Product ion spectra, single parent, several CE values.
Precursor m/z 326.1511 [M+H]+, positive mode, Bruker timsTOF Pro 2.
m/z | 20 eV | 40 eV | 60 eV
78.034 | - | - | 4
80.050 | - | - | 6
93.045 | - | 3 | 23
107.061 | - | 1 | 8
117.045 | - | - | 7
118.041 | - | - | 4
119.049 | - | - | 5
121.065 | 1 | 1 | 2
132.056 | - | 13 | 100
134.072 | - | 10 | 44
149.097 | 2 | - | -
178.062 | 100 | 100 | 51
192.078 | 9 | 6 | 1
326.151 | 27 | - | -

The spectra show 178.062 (C8H8N3O2+) as the strongest signal at low energy, with 132.056 (C7H6N3+) taking its place at high energy.
Predicted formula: C18H19N3O3. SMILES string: COc1ccccc1CC(C)OC(=O)c1cnc2c(c1)ncn2C.
